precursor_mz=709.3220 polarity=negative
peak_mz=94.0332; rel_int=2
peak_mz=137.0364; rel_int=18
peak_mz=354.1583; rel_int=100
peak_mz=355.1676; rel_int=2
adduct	[2M-H]-
formula	C18H21N5O3
fragments	354.1583 C18H20N5O3-; 137.0364 C6H5N2O2-
smiles	O=C(NCCC(=O)N1CCN(c2ccccn2)CC1)c1ccc(O)nc1
instrument	Bruker timsTOF Pro 2
collision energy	20/40/60 eV combined
ccs	249.4
